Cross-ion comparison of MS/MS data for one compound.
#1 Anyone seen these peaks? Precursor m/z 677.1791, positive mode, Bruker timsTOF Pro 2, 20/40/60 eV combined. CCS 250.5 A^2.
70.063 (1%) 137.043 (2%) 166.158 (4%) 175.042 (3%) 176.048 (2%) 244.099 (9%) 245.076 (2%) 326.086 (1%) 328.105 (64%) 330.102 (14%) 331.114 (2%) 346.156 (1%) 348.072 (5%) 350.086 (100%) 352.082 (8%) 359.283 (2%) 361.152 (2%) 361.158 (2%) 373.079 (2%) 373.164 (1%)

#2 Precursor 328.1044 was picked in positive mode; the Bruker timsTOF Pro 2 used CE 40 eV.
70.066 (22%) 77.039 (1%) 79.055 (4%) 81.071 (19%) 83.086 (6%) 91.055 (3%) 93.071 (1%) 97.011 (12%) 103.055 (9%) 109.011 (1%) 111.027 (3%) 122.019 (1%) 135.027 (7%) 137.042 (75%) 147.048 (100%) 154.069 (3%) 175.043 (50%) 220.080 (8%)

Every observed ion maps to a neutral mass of 327.0949 from 677.1791 as [2M+Na]+; 327.0971 from 328.1044 as [M+H]+.
Formula: C15H21NO3S2
Fragments: from the [M+H]+ precursor, 175.043 C7H11O3S+; 147.048 C6H11O2S+; 137.042 C8H9S+; 81.071 C6H9+; 70.066 C4H8N+
Smiles: O=C(CC1CCCS(=O)(=O)C1)N1CCCC1c1cccs1
